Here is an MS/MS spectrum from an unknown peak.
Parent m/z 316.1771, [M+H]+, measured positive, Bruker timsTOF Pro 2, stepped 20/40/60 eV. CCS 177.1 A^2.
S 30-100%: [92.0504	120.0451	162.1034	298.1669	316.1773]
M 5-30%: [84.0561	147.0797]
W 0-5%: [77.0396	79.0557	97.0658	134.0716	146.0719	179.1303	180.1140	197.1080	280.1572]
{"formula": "C16H21N5O2", "smiles": "Cc1ccc(C(=O)NCC2CC(c3nncn3C)CC2O)cn1"}
